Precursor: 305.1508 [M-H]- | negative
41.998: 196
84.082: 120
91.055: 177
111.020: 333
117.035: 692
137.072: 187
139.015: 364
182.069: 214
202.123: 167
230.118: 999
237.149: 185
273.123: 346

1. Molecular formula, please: C16H22N2O4
2. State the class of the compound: Organic acids and derivatives > Carboxylic acids and derivatives > Amino acids, peptides, and analogues
3. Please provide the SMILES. COC1(CC(C)C)NC(=O)C(O)(Cc2ccccc2)NC1=O
4. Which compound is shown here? Diatretol
5. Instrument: Orbitrap ID-X, MSn scans merged into one pseudo-MS2
6. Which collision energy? stepped or merged NCE 15/20/40/60
